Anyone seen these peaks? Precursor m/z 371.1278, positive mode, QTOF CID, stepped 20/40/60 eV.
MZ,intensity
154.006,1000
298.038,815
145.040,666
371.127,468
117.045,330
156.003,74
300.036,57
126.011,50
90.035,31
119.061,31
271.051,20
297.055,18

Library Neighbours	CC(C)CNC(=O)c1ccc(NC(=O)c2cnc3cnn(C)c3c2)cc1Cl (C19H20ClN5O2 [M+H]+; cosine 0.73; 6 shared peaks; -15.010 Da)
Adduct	[M+H]+
Formula	C19H19ClN4O2
Smiles	N(C(=O)c1cnc2cc[nH]c2c1)c1ccc(C(=O)NCC(C)C)c(Cl)c1
